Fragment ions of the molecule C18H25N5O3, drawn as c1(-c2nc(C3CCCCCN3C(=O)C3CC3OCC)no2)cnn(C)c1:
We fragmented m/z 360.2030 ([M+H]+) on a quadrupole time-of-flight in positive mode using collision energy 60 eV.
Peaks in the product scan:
136.1134 : 5 C9H14N+, 109.0401 : 32 C5H5N2O+, 98.0972 : 100 C6H12N+, 85.0288 : 23 C4H5O2+, 81.0704 : 3 C6H9+, 80.0499 : 3 C5H6N+
